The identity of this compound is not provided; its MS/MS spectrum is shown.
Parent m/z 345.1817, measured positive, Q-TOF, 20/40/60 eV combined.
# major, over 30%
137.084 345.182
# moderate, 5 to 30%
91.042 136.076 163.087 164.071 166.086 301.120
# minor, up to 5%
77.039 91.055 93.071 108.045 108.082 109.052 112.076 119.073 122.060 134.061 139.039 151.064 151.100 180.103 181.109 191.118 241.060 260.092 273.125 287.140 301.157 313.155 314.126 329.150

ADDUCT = [M+H]+
NEUTRAL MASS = 344.1736
PRECURSOR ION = C19H25N2O4+
FRAGMENTS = 329.150 C18H21N2O4+, 301.120 C16H17N2O4+, 166.086 C9H12NO2+, 164.071 C9H10NO2+, 163.087 C9H11N2O+, 137.084 C8H11NO+, 136.076 C8H10NO+, 91.042 C6H5N+
FORMULA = C19H24N2O4
RDBE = 9
GROUPS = amide; methoxy; benzene ring; pyridine
SMILES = CCCc1cc(C(=O)N(CC)c2ccc(OC)c(OC)c2)cc(=O)[nH]1
